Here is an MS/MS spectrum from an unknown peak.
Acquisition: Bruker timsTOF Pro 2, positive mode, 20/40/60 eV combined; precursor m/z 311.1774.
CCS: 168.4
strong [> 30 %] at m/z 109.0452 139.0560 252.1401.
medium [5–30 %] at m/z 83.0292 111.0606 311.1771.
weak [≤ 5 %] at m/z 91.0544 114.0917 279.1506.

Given [M+H]+, one obtains M = 311.1774 - 1.0073 = 310.1701 Da.
Within 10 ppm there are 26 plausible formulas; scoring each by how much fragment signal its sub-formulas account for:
C16H23FN2O3 +2.7 ppm, 100%
C14H20F2N6 -5.2 ppm, 49%
C10H24FN6O2P +6.1 ppm, 26%
C9H20F2N8O2 +7.7 ppm, 26%
No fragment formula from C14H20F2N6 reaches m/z 252.1401, yet C16H23FN2O3 explains it as C14H19FNO2+.
The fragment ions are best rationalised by C16H23FN2O3 (delta +2.7 ppm, RDBE 6).
Fragments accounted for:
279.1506 C15H20FN2O2+, loss of methanol (CH4O)
252.1401 C14H19FNO2+, loss of C2H5NO
139.0560 C8H8FO+, loss of C8H16N2O2
114.0917 C6H12NO+, loss of C10H12FNO2
111.0606 C7H8F+, loss of C9H16N2O3
109.0452 C7H6F+, loss of C9H18N2O3; fluorobenzyl
83.0292 C5H4F+, loss of C11H20N2O3
Fragment-to-structure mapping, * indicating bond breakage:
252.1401 *C1(COC)CCCN1Cc1cc(F)ccc1OC
139.0560 *Cc1cc(F)ccc1OC
114.0917 *N1CCCC1(*)COC
111.0606 *Cc1cc(F)ccc1*
ID: CNC(=O)C1(COC)CCCN1Cc1cc(F)ccc1OC  FORMULA: C16H23FN2O3
